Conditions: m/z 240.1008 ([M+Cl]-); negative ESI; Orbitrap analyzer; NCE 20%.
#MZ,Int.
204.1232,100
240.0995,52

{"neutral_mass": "205.1314", "precursor_ion": "C9H19ClNO4-", "fragments": "204.1232 C9H18NO4-", "neutral_losses": "ClH (hydrogen chloride) to 204.1232", "formula": "C9H19NO4", "rdbe": "1", "class": "Fatty amides", "groups": "amide; alcohol", "smiles": "CC(C)(CO)C(O)C(=O)NCCCO"}
